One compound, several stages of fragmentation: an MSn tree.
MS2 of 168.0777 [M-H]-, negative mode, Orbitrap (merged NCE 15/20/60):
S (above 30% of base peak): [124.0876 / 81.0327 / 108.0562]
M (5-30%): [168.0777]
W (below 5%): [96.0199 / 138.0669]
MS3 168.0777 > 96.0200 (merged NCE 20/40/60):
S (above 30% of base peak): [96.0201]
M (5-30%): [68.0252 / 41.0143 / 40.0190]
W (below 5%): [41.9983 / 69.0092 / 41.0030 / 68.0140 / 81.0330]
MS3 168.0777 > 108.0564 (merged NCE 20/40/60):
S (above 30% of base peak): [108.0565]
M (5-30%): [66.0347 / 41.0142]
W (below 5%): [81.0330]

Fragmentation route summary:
C7H10N3O2- -(C4H8O)-> C3H2N3O-
C7H10N3O2- -(C2H4O2)-> C5H6N3-
Which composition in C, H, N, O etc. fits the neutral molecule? C7H11N3O2
Enter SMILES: CC(C)C(C(=O)O)c1ncn[nH]1
